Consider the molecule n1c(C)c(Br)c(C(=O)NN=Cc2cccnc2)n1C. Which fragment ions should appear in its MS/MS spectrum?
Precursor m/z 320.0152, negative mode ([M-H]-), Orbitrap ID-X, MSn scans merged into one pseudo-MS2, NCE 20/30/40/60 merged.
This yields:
Strong [above 30% of base peak] at m/z 78.9187 [Br-],131.9452,172.9711 [C5H6BrN2-],320.0148 [C12H11BrN5O-].
Medium [5-30%] at m/z 41.9980 [CNO-],118.0298.
Weak [below 5%] at m/z 52.0191,116.9220.
